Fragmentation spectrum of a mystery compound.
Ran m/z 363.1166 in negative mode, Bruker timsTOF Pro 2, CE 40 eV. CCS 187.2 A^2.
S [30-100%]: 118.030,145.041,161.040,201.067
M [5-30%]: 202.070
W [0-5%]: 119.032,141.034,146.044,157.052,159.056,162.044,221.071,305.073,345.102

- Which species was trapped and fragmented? [M-H]-
- Molecular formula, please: C21H17FN2O3
- Resolved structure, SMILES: c1cc(F)ccc1-c1ccc(C(=O)Nc2ccccc2C(=O)NC2CC2)o1
